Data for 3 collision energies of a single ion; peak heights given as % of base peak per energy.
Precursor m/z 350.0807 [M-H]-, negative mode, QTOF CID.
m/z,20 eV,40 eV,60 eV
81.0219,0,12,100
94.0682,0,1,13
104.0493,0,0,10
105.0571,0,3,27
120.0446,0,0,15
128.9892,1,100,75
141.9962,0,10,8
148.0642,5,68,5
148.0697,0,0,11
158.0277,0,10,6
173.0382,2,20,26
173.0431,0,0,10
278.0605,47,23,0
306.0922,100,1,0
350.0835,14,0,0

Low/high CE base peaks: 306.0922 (C14H16N3O3S-) / 81.0219 (C4H3NO-).
1. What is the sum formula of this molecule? C15H17N3O5S
2. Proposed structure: CCn1cc(S(=O)(=O)N(C)c2ccc(C(N)=O)cc2)cc1C(=O)O
